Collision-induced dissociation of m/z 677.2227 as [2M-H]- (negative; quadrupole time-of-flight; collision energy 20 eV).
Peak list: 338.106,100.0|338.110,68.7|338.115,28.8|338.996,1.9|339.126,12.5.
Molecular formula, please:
C16H21NO5S
Assign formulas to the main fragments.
338.106 C16H20NO5S-
